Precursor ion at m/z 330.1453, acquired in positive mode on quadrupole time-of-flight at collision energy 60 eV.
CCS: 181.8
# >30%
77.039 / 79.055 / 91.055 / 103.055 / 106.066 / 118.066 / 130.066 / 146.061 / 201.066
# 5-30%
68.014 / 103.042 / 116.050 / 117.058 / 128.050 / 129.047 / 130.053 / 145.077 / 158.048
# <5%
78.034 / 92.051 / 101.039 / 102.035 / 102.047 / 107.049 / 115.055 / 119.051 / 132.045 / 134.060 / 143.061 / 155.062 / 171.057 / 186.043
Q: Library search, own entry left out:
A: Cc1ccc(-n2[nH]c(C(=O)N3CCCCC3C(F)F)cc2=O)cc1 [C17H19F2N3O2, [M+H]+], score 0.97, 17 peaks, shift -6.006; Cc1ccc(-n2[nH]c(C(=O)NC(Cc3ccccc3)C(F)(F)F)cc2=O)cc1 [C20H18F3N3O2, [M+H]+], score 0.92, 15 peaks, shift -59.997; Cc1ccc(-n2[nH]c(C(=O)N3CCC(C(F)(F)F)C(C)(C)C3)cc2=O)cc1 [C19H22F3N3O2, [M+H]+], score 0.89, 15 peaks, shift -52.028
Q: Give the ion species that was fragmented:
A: [M+H]+
Q: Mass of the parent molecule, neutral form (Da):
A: 329.1376
Q: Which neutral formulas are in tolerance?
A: C17H25ClFNS (0.0 ppm), C17H19N3O4 (+1.4 ppm), C14H26ClF2NOS (-3.5 ppm), C16H22F2NO2P (+7.3 ppm), C14H23N3O4S (-8.8 ppm); 45 CHNOPSFCl formulas within 10 ppm
Q: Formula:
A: C17H19N3O4
Q: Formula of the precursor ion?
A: C17H20N3O4+
Q: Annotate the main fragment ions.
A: 201.066 C11H9N2O2+; 79.055 C6H7+; 77.039 C6H5+
Q: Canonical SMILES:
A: COC(=O)C1(NC(=O)c2cc(=O)n(-c3ccc(C)cc3)[nH]2)CCC1
